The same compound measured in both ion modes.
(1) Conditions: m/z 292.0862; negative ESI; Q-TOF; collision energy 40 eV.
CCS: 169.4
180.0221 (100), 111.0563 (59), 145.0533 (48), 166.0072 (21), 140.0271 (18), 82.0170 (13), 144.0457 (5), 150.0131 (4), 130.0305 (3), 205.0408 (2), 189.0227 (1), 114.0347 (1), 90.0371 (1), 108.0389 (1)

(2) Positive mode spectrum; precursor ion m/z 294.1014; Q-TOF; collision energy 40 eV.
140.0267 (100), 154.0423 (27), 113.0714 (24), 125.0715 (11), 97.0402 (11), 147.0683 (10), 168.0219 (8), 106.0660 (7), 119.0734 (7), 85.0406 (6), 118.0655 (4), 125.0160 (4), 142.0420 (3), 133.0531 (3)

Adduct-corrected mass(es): 293.0935 from 292.0862 as [M-H]-, 293.0941 from 294.1014 as [M+H]+.
FORMULA: C14H16ClN3O2
FRAGMENTS: from the [M-H]- precursor, 180.0221 C9H7ClNO-; 166.0072 C8H5ClNO-; 144.0457 C9H6NO-; 140.0271 C7H7ClN-; 111.0563 C5H7N2O-
SMILES: CCn1cc(OCC(=O)Nc2cc(Cl)ccc2C)cn1
